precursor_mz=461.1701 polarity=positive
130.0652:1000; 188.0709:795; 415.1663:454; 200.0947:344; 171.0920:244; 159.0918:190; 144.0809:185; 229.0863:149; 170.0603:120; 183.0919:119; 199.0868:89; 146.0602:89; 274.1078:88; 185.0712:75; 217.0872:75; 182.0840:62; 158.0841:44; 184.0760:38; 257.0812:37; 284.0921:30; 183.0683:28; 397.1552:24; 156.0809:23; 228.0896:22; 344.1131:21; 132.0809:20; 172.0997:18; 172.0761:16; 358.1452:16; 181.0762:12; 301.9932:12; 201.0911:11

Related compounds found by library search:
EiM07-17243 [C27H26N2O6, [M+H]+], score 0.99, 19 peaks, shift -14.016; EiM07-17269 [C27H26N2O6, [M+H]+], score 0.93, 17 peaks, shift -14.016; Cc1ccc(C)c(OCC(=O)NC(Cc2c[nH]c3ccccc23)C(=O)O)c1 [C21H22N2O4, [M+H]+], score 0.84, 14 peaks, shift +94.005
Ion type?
[M+H]+
State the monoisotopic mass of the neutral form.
460.1634
Composition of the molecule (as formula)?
C26H24N2O6
Assign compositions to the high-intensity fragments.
415.1663 C25H23N2O4+; 188.0709 C11H10NO2+; 130.0652 C9H8N+
State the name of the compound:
EiM07-17170
Structural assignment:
Cc1c(OCC(=O)NC(Cc2c[nH]c3ccccc23)C(=O)O)ccc2c3c(c(=O)oc12)CCC3
Which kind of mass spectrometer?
Orbitrap ID-X
Which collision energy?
NCE 30%
